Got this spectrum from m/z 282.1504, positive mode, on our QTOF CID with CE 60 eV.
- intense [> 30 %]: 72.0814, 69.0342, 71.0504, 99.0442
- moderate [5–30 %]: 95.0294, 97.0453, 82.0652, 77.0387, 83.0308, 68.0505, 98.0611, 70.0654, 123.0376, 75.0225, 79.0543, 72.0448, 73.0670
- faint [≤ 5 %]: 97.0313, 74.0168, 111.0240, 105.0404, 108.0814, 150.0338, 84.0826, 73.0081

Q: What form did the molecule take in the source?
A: [M+H]+
Q: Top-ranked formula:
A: C15H20FNO3
Q: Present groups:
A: amide, benzene ring, aryl fluoride
Q: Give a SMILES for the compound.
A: O=C(NCC(CC)Oc1ccccc1F)C1CCOC1
